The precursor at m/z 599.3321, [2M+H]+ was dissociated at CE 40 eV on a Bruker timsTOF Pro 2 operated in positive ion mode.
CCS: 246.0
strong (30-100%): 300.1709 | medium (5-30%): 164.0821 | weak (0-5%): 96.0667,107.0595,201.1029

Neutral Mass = 299.1634
Formula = C17H21N3O2
Smiles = CC(C)c1ccc(OCC(=O)N2CCc3[nH]ncc3C2)cc1
